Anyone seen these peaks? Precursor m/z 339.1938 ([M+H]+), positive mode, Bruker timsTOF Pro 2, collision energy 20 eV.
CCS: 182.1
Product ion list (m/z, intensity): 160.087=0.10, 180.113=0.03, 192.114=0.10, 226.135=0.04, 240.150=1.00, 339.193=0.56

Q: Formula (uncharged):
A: C18H22N6O
Q: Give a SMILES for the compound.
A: Cc1cc(C)c(C#N)c(N2CCC(C3CC3)C2c2n[nH]c(=O)n2C)n1
